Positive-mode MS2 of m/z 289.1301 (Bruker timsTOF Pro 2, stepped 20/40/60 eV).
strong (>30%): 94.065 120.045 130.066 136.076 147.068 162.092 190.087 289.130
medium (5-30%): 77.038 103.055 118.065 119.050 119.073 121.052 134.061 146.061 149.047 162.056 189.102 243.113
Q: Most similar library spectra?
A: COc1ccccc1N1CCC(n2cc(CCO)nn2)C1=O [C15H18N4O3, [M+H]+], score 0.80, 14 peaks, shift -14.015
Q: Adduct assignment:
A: [M+H]+
Q: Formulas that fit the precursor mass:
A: C7H22ClN6O2P (-0.7 ppm), C14H16N4O3 (+2.0 ppm), C7H21FN6OS2 (+9.0 ppm); 29 CHNOPSFCl formulas within 10 ppm
Q: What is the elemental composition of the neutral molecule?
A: C14H16N4O3
Q: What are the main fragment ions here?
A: 190.087 C11H12NO2+, 162.092 C10H12NO+, 130.066 C9H8N+, 120.045 C7H6NO+, 94.065 C6H8N+
Q: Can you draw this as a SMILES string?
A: COc1ccccc1N1CCC(n2cc(CO)nn2)C1=O
